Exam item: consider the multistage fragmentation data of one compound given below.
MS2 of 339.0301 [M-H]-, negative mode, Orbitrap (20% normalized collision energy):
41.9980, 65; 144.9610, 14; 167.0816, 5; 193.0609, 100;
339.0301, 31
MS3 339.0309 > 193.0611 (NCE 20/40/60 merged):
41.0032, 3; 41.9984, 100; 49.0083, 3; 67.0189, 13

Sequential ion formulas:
C15H13Cl2N2O3- -(C6H4Cl2)-> C9H9N2O3-
1. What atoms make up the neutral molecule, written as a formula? C15H14Cl2N2O3
2. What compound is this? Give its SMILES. O=C(NCCCNC(=O)c1cc(Cl)ccc1Cl)c1ccco1
